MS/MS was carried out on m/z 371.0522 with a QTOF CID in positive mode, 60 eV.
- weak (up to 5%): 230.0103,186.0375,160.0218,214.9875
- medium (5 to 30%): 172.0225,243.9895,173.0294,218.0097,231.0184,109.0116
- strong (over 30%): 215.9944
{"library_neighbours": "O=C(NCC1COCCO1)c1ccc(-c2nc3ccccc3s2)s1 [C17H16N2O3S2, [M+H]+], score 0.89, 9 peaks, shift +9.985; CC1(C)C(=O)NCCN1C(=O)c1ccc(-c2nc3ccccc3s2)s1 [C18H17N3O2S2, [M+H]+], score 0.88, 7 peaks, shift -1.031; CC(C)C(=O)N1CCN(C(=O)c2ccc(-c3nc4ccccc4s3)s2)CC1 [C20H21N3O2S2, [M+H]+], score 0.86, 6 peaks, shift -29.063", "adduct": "[M+H]+", "formula": "C18H14N2O3S2", "fragments": "243.9895 C12H6NOS2+, 215.9944 C11H6NS2+, 172.0225 C10H6NS+", "groups": "carboxylic acid, amide, benzene ring, piperidine, pyrrolidine, thiophene, thiazole", "smiles": "O=C(O)C1C2CN(C(=O)c3ccc(-c4nc5ccccc5s4)s3)CC21", "name": "(1R,5S,6R)-3-[5-(1,3-benzothiazol-2-yl)thiophene-2-carbonyl]-3-azabicyclo[3.1.0]hexane-6-carboxylic acid"}
